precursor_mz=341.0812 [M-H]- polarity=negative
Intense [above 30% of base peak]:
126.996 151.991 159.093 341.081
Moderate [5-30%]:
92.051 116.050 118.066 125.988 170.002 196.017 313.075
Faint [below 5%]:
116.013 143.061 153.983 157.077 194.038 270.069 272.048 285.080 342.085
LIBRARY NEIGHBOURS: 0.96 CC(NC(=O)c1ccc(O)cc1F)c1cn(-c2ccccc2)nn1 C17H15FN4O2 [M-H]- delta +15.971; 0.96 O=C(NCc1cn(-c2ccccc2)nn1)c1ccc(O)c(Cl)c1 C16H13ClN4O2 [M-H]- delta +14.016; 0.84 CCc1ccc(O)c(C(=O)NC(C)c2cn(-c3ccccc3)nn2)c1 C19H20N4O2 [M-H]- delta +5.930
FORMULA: C17H15ClN4O2
PRECURSOR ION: C17H14ClN4O2-
GROUPS: amide; phenol; benzene ring; aryl chloride
SMILES: CC(NC(=O)c1ccc(O)c(Cl)c1)c1cn(-c2ccccc2)nn1
INSTRUMENT: Bruker timsTOF Pro 2
COLLISION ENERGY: 20/40/60 eV combined
CCS: 188.8
